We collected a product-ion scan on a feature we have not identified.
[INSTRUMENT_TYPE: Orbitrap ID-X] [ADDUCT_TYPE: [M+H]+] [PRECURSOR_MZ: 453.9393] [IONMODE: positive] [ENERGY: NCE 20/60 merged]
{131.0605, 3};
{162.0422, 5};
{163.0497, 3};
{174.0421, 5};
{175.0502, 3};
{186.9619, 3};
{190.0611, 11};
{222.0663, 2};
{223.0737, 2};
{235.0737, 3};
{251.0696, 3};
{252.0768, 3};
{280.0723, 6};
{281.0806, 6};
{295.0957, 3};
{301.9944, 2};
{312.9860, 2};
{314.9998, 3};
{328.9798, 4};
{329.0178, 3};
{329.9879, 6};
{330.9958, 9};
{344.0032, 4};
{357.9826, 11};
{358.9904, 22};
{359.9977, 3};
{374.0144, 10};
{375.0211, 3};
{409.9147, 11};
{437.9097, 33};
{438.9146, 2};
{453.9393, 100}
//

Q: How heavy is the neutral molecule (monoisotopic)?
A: 452.9324
Q: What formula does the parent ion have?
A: C16H14Br2N3O3+
Q: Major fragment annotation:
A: 437.9097 C15H10Br2N3O3+; 409.9147 C14H10Br2N3O2+; 358.9904 C15H10BrN3O3+; 357.9826 C15H9BrN3O3+; 190.0611 C9H8N3O2+
Q: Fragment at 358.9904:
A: C15H10BrN3O3+
Q: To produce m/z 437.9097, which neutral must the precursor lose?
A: CH4
Q: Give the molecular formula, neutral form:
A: C16H13Br2N3O3
Q: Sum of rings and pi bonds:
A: 11
Q: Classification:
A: Diazanaphthalenes / Benzodiazines
Q: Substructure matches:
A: phenol, methoxy, aniline nitrogen, benzene ring, pyrimidine, aryl bromide
Q: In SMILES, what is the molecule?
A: COc1cc2ncnc(Nc3cc(Br)c(O)c(Br)c3)c2cc1OC
Q: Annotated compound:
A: WHI-P97
